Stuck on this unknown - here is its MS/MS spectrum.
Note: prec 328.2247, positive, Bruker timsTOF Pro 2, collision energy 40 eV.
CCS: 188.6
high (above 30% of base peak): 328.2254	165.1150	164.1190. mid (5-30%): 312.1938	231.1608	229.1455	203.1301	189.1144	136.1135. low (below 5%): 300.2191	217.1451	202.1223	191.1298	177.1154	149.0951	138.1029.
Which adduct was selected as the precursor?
[M+H]+
Suggest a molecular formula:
C17H25N7
Structure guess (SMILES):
CC(C)c1nc2n(n1)CC(Nc1cc(N3CCCC3)ncn1)CC2
